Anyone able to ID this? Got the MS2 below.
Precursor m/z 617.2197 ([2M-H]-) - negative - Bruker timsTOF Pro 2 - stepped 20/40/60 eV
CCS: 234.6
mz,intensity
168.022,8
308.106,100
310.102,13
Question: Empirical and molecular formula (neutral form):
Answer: C16H20ClNO3
Question: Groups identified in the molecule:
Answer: carboxylic acid, amide, benzene ring, aryl chloride
Question: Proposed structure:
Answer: OC(=O)CC1(NC(=O)c2ccc(C)cc2Cl)CCCCC1
